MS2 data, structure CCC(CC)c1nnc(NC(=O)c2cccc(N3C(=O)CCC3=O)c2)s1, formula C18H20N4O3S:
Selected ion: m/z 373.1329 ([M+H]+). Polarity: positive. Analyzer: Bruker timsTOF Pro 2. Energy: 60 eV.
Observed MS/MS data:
202.050 189 "C11H8NO3+"
174.056 242 "C10H8NO2+"
146.060 142 "C9H8NO+"
132.045 1000 "C8H6NO+"
118.066 112 "C8H8N+"
117.058 31 "C8H7N+"
105.034 37 "C7H5O+"
104.050 499 "C7H6N+"
91.055 32
78.034 34
77.039 23 "C6H5+"
Ion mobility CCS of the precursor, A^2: 196.2
